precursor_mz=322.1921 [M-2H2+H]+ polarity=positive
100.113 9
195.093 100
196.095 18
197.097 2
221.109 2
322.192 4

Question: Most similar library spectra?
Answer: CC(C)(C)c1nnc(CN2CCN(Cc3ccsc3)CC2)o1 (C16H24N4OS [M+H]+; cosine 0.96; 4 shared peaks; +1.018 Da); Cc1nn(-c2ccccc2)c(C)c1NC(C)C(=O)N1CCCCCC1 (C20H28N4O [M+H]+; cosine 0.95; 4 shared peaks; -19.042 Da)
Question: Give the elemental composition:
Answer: C20H27N3O
Question: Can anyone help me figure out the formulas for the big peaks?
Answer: 195.093 C13H11N2+, 100.113 C6H14N+
Question: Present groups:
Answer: amide; tertiary amine; benzene ring; indole
Question: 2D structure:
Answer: CC(C)CNC(=O)C(C)N1CC=C(c2c[nH]c3ccccc23)CC1
Question: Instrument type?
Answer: Bruker timsTOF Pro 2
Question: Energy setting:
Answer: 40 eV
Question: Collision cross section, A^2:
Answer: 186.2
